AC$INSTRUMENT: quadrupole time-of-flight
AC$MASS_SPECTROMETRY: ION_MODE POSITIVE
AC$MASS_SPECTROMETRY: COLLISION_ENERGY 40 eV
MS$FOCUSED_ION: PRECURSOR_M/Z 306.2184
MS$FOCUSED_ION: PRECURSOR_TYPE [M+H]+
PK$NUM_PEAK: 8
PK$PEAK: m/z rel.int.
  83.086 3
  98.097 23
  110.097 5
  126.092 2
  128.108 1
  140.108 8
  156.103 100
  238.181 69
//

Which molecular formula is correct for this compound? C17H27N3O2. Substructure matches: amide; piperidine; pyrazole. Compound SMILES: O=C(COC1CCCCC1)N1CCCCC1Cn1cccn1.
